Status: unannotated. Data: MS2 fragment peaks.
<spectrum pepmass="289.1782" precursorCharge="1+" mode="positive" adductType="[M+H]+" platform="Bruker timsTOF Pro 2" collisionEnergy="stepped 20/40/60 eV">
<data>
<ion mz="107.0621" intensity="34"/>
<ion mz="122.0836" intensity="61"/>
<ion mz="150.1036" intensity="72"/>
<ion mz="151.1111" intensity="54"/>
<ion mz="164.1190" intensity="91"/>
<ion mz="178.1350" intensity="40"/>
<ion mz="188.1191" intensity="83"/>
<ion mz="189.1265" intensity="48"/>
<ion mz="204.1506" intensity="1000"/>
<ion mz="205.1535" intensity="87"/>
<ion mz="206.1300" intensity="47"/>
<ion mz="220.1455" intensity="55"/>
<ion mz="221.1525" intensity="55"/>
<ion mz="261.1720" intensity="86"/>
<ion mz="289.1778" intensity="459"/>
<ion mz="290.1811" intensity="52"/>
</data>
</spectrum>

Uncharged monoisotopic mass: 288.1699
Give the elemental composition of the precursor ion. C14H21N6O+
MS2 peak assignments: 220.1455 C12H18N3O+; 206.1300 C11H16N3O+; 204.1506 C12H18N3+; 188.1191 C11H14N3+; 178.1350 C10H16N3+; 164.1190 C9H14N3+; 150.1036 C8H12N3+; 122.0836 C7H10N2+
Label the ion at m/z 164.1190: C9H14N3+
Which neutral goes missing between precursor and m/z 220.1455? C2H3N3
Determine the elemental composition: C14H20N6O
Hydrogen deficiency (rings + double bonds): 8
Structural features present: alcohol, aniline nitrogen, pyrrolidine, pyrimidine
SMILES: CC(C)c1nccc(N2CCC(O)(Cn3ccnn3)C2)n1
